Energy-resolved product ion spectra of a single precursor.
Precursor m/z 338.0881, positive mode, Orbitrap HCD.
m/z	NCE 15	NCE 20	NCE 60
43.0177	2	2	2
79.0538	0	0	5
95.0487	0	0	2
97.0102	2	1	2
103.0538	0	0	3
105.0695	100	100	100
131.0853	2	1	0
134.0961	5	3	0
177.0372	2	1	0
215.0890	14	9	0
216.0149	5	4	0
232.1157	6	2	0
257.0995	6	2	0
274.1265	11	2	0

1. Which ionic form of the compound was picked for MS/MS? [M+H]+
2. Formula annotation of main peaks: 105.0695 C8H9+
3. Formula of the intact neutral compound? C16H19NO3S2
4. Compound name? N-(2-(5-acetylthiophen-2-yl)ethyl)-1-(m-tolyl)methanesulfonamide
5. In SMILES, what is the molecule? CC(=O)c1ccc(CCNS(=O)(=O)Cc2cccc(C)c2)s1
